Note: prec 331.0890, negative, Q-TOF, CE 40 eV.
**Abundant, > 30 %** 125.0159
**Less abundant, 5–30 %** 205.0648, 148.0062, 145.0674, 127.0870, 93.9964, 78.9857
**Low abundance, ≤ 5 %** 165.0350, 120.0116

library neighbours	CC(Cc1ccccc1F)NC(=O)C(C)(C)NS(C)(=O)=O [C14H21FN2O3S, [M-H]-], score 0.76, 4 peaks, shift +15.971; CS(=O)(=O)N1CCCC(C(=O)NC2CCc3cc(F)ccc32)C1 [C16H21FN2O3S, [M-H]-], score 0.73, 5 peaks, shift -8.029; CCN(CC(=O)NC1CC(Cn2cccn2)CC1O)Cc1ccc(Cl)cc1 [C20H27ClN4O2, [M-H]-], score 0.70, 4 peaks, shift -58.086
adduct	[M-H]-
neutral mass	332.0961
candidate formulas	C14H21ClN2O3S (+0.4 ppm), C23H12N2O (+4.0 ppm), C12H26ClO4PS (-4.6 ppm); 81 CHNOPSFCl formulas within 10 ppm
formula	C14H21ClN2O3S
fragments	205.0648 C7H13N2O3S-, 148.0062 C4H6NO3S-, 127.0870 C6H11N2O-, 125.0159 C7H6Cl-, 120.0116 C3H6NO2S-, 93.9964 CH4NO2S-, 78.9857 CH3O2S-
smiles	C(=O)(NC(C)(C)Cc1ccccc1Cl)C(C)NS(C)(=O)=O
